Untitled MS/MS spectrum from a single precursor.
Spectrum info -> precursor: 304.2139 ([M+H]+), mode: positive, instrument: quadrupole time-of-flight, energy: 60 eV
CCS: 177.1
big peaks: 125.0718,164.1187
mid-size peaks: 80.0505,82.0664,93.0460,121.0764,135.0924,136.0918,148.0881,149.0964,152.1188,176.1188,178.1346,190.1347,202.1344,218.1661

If [M+H]+ is correct, the neutral compound is 304.2139 - 1.0073 = 303.2066 Da.
Of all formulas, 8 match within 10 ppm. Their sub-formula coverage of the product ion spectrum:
C13H26FN5O2 -1.4 ppm, 22%
C16H25N5O +2.4 ppm, 91%
C14H30N3O2P -3.1 ppm, 19%
C15H29NO5 +6.8 ppm, 5%
C13H29N5OS -8.8 ppm, 28%
The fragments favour C16H25N5O (+2.4 ppm; RDBE 7).
Fragment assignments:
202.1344 C12H16N3+, loss of C4H10N2O
164.1187 C9H14N3+, loss of C7H12N2O
148.0881 C8H10N3+, loss of C8H16N2O
135.0924 C8H11N2+, loss of C8H15N3O
125.0718 C6H9N2O+, loss of C10H17N3
Annotated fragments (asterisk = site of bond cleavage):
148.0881 *N(*)c1cc(C)nc(C(C)C)n1
135.0924 *c1cc(C)nc(C(C)C)n1
Verdict: 1-{1-[6-methyl-2-(propan-2-yl)pyrimidin-4-yl]piperidin-4-yl}imidazolidin-2-one, formula C16H25N5O, SMILES Cc1cc(N2CCC(N3CCNC3=O)CC2)nc(C(C)C)n1.
